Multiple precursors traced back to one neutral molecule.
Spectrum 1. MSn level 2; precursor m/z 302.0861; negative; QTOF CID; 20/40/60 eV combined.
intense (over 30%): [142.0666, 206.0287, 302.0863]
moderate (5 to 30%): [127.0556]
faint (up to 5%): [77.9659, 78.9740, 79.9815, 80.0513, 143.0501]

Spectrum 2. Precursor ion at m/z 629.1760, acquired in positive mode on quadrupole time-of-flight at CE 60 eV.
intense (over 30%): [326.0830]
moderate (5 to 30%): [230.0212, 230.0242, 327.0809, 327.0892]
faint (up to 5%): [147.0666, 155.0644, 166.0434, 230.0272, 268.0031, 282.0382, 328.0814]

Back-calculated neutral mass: 303.0934 from 302.0861 as [M-H]-; 303.0934 from 629.1760 as [2M+Na]+.
What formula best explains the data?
C16H17NO3S
What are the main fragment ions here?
from the [2M+Na]+ precursor, 326.0830 C16H17NNaO3S+, 230.0272 C12H8NO2S+, 230.0242 C10H9NNaO2S+
Connectivity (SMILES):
O=S(=O)(NC1C=CC(CO)C1)c1cccc2ccccc12
